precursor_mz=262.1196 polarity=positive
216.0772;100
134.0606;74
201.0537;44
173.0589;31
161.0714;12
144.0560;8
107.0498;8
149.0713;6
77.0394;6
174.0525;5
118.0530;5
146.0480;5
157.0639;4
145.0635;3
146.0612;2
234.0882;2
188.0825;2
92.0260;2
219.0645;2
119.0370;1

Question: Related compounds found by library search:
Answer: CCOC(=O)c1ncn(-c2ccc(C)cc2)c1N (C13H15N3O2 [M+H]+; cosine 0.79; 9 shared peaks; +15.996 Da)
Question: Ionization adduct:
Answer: [M+H]+
Question: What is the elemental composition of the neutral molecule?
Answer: C13H15N3O3
Question: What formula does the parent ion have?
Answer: C13H16N3O3+
Question: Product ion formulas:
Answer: 216.0772 C11H10N3O2+, 144.0560 C8H6N3+, 107.0498 C7H7O+, 77.0394 C6H5+
Question: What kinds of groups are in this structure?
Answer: ester; methoxy; benzene ring; imidazole
Question: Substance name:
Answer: ethyl 5-amino-1-(4-methoxyphenyl)-1H-imidazole-4-carboxylate
Question: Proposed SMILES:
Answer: CCOC(=O)c1ncn(-c2ccc(OC)cc2)c1N
Question: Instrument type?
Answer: Bruker timsTOF Pro 2
Question: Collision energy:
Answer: 40 eV
